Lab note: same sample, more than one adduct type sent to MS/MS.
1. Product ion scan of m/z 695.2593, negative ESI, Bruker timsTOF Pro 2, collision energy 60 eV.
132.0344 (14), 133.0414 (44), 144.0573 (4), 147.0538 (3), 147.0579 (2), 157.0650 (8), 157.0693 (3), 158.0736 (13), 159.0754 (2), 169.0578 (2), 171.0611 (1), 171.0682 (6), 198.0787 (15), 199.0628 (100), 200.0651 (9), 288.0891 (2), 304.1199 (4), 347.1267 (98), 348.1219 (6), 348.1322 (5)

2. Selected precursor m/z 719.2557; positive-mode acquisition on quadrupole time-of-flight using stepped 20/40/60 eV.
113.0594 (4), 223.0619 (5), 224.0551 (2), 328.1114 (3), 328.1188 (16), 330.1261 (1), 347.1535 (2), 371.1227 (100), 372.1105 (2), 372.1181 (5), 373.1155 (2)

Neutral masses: 348.1333 from 695.2593 as [2M-H]-; 348.1332 from 719.2557 as [2M+Na]+.
{"formula": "C18H16N6O2", "fragments": "from the [2M+Na]+ precursor, 371.1227 C18H16N6NaO2+", "smiles": "COc1cccc(-c2noc(NCc3cccc(-c4nnc[nH]4)c3)n2)c1"}
